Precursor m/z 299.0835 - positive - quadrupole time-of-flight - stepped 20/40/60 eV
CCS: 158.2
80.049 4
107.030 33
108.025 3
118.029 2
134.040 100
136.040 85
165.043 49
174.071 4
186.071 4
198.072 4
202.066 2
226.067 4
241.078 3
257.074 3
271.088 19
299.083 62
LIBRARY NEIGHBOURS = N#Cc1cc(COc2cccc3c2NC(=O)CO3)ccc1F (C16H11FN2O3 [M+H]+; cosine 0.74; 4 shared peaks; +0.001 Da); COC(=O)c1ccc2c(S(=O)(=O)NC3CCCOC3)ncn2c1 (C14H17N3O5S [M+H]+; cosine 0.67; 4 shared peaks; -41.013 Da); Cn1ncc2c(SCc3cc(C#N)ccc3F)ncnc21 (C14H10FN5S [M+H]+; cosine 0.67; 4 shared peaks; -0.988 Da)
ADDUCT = [M+H]+
NEUTRAL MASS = 298.0754
FORMULA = C16H11FN2O3
FRAGMENTS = 271.088 C15H12FN2O2+; 226.067 C14H9FNO+; 186.071 C12H9FN+; 134.040 C8H5FN+; 107.030 C7H4F+
SMILES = N#Cc1ccc(F)cc1COc1cccc2c1NC(=O)CO2
